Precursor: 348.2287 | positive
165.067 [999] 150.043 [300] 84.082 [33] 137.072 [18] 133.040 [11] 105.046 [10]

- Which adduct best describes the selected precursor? [M+H]+
- Best-fit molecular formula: C19H29N3O3
- Major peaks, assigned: 165.067 C8H9N2O2+; 150.043 C7H6N2O2+; 84.082 C5H10N+
- Any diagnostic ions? 84.082 = tetrahydropyridinium (piperidine type)
- Elucidated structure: O(CC1CCCC1)C1CCN(C(=O)Nc2cc(C)cnc2OC)CC1
- Instrument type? Bruker timsTOF Pro 2
- Collision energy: 40 eV
- Collision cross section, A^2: 199.5
